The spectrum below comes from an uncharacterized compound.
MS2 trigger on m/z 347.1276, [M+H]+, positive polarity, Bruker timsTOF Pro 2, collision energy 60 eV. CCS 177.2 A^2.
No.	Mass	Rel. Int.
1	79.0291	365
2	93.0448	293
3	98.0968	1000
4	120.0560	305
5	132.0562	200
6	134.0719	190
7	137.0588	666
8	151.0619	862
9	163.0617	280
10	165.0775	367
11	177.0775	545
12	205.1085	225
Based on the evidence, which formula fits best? C17H19ClN4O2. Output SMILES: NC(=O)c1ccc(N2CCCC(COc3ccccc3Cl)C2)nn1.
